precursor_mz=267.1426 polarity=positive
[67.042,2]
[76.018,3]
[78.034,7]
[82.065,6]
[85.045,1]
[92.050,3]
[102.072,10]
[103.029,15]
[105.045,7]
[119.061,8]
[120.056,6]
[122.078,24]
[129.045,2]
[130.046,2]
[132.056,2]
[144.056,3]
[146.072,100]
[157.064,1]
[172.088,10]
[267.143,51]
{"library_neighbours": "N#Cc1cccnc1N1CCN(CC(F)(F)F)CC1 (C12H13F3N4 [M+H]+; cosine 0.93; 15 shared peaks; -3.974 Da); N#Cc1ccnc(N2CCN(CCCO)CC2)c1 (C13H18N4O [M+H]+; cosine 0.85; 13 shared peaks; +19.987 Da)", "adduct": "[M+H]+", "neutral_mass": "266.1343", "formula": "C13H16F2N4", "precursor_ion": "C13H17F2N4+", "smiles": "CC(F)(F)CN1CCN(c2ncccc2C#N)CC1", "instrument": "Bruker timsTOF Pro 2", "collision_energy": "20/40/60 eV combined", "ccs": "158.7"}
